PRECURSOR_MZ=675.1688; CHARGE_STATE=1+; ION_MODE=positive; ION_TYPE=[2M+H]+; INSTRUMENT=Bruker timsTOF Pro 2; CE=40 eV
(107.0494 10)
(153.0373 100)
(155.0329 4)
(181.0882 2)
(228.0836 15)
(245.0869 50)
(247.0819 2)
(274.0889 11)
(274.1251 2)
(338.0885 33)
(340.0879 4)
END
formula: C16H19NO3S2
smiles: CCS(=O)(=O)c1ccccc1NCc1ccc(S(C)=O)cc1
